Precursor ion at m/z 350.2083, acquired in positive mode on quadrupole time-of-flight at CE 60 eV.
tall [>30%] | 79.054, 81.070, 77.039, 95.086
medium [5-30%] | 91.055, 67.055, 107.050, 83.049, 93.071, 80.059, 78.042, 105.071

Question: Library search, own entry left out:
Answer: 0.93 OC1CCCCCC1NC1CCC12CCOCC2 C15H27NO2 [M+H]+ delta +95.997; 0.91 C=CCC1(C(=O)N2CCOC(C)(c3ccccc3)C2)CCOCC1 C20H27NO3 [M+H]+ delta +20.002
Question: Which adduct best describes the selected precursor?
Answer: [M+H]+
Question: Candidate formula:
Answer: C18H27N3O4
Question: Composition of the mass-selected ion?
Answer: C18H28N3O4+
Question: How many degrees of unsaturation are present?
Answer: 7
Question: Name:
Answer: 4-cyclopropyl-N-{[(1R,2R,4S)-2-hydroxy-4-(3-methyl-1,2,4-oxadiazol-5-yl)cyclopentyl]methyl}oxane-4-carboxamide
Question: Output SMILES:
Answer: C1CC(C(=O)NCC2CC(c3nc(C)no3)CC2O)(C2CC2)CCO1
